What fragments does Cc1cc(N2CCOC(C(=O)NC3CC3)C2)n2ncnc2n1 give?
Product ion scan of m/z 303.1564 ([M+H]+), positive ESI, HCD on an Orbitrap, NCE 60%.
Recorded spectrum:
107.0602(0.09)[C6H7N2+] 108.0554(0.11) 109.0507(0.66) 134.0711(0.16) 135.0663(0.11)[C6H7N4+]
148.0741(0.09) 149.0694(0.25)[C6H7N5+] 149.0821(0.57) 162.0773(0.80)[C7H8N5+] 176.0930(1.00)[C8H10N5+]
218.1037(0.21)[C10H12N5O+] 303.1568(0.11)[C14H19N6O2+]
